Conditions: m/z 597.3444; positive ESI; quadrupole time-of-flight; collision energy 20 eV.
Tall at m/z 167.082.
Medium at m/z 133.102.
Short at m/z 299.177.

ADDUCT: [2M+H]+
FORMULA: C18H22N2O2
PRECURSOR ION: C36H45N4O4+
FRAGMENTS: 167.082 C8H11N2O2+; 133.102 C10H13+
RDBE: 9
SMILES: Cc1cc(O)nc(C(=O)N(C)C(C)c2ccc(C)cc2C)c1
